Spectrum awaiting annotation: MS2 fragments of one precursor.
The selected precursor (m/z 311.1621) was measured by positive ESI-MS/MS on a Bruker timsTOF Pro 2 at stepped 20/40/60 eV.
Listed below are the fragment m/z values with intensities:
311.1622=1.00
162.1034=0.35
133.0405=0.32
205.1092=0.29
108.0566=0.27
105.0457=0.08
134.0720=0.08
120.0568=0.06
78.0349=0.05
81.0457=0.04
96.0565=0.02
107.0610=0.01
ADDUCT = [M+H]+
FORMULA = C16H18N6O
SMILES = c1c(C#N)cn(C)c1C(=O)NCC1CCCN1c1cccnn1
